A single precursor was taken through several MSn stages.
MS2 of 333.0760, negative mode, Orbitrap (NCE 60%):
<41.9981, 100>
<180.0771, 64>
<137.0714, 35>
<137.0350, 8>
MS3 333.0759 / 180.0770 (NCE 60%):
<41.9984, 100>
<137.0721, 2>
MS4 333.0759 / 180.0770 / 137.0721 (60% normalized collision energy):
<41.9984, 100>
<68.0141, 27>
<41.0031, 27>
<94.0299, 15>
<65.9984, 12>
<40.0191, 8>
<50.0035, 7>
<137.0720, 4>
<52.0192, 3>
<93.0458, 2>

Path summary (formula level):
C15H14ClN4O3-, minus C7H4ClNO gives C8H10N3O2-, minus CHNO gives C7H9N2O-
ADDUCT: [M-H]-
FORMULA: C15H15ClN4O3
SMILES: O=C(Nc1ccccc1Cl)N1CCC(c2cc(=O)[nH]c(=O)[nH]2)C1
